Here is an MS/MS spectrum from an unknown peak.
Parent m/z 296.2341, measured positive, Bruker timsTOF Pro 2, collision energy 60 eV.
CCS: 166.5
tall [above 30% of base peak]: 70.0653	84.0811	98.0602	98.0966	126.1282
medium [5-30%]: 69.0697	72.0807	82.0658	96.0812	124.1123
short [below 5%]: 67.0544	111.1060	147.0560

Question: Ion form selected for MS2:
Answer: [M+H]+
Question: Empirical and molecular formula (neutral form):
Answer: C16H29N3O2
Question: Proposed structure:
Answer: CCCN1CCC(N(C)C(=O)CC2CCCC(=O)N2)CC1
Question: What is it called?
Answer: N-methyl-2-(6-oxopiperidin-2-yl)-N-(1-propylpiperidin-4-yl)acetamide
